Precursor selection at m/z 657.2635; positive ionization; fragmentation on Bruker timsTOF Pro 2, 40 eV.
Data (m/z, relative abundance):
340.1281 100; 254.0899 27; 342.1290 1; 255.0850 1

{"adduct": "[2M+Na]+", "neutral_mass": "317.1376", "formula": "C16H19N3O4", "fragments": "254.0899 C12H13N3NaO2+", "groups": "carboxylic acid, amide, benzene ring, pyrazole", "name": "2-[4-(4-ethoxybenzamido)-1H-pyrazol-1-yl]-2-methylpropanoic acid", "smiles": "CCOc1ccc(C(=O)Nc2cnn(C(C)(C)C(=O)O)c2)cc1"}
